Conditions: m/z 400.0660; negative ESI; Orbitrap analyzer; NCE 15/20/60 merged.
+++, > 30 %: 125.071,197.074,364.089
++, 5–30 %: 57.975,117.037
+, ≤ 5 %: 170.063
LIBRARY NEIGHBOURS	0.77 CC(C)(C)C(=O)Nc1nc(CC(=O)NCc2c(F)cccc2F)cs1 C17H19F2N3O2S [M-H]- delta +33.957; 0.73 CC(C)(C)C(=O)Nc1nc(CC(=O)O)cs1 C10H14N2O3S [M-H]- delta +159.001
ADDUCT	[M+Cl]-
FORMULA	C17H20ClN3O2S
PRECURSOR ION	C17H20Cl2N3O2S-
FRAGMENTS	364.089 C17H19ClN3O2S-
RDBE	9
NAME	N-(4-{[(3-chloro-4-methylphenyl)carbamoyl]methyl}-1,3-thiazol-2-yl)-2,2-dimethylpropanamide
SMILES	Cc1ccc(NC(=O)Cc2csc(NC(=O)C(C)(C)C)n2)cc1Cl
